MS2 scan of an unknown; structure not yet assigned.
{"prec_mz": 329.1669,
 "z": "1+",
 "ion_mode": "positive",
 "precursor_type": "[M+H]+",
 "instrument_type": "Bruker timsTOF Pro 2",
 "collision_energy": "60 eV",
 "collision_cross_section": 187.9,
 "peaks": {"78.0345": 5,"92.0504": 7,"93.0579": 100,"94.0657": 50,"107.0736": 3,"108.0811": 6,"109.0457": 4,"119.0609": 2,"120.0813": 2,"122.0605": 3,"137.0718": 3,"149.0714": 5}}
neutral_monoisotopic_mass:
328.1587
Report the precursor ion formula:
C19H22FN2O2+
What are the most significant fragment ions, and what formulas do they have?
149.0714 C8H9N2O+; 122.0605 C7H8NO+; 109.0457 C7H6F+; 108.0811 C7H10N+; 93.0579 C6H7N+
Propose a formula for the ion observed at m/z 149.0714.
C8H9N2O+
Product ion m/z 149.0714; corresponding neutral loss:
C11H13FO
What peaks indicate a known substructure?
109.0457 = fluorobenzyl
Give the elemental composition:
C19H21FN2O2
Total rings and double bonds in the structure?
10
Structural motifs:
amide, alcohol, benzene ring, pyridine, piperidine, aryl fluoride
Annotated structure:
Cc1cc(C(=O)N2CCC(O)(Cc3cccc(F)c3)CC2)ccn1
